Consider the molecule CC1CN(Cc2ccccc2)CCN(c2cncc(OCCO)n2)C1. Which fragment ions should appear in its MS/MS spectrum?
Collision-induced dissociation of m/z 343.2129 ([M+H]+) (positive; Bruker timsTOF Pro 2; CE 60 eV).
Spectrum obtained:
68.051[29] = C4H6N+; 82.066[66] = C5H8N+; 91.055[999] = C7H7+; 95.024[20] = C4H3N2O+; 106.040[21] = C5H4N3+; 124.051[127] = C5H6N3O+; 126.067[43] = C5H8N3O+; 138.067[87] = C6H8N3O+; 152.083[75] = C7H10N3O+; 182.093[26] = C8H12N3O2+
